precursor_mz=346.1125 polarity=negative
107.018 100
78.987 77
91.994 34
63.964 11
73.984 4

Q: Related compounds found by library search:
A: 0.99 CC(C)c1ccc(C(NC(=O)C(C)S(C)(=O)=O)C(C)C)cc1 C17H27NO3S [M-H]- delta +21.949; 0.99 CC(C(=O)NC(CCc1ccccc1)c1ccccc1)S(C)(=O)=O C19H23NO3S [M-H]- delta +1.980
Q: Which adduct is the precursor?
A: [M-H]-
Q: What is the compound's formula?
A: C18H21NO4S
Q: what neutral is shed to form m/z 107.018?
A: C15H13NO2
Q: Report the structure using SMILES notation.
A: CC(NC(=O)C(C)S(C)(=O)=O)c1ccc(Oc2ccccc2)cc1
Q: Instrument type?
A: Bruker timsTOF Pro 2
Q: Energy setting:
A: 40 eV
Q: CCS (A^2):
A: 188.8
